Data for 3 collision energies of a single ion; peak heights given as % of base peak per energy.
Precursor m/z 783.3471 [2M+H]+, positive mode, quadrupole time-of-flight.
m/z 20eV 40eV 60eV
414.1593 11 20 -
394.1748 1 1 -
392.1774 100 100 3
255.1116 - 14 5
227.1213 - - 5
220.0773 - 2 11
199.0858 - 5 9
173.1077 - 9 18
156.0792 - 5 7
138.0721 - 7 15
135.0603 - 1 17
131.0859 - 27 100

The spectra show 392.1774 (C23H23FN3O2+) as the strongest signal at low energy, with 131.0859 (C10H11+) taking its place at high energy.
Give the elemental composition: C23H22FN3O2. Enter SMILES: CN1C(=O)CC(c2nc(C3CCCc4ccccc43)no2)C1c1ccc(F)cc1.
